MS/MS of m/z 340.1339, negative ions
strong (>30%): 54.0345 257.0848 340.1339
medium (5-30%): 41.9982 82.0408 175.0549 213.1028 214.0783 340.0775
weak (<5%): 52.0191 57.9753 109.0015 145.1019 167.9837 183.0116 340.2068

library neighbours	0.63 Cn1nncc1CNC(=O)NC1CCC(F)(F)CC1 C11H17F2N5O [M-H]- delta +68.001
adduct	[M-H]-
formula	C16H16FN7O
precursor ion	C16H15FN7O-
fragments	257.0848 C13H10FN4O-, 214.0783 C12H9FN3-, 82.0408 C3H4N3-, 54.0345 C3H4N-, 52.0191 C3H2N-, 41.9982 CNO-
diagnostic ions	41.9982 = cyanate
smiles	Cn1nncc1C(=O)NC1CCc2nnc(-c3ccc(F)cc3)n2C1
instrument	Orbitrap ID-X
collision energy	merged NCE 20/30/45/60
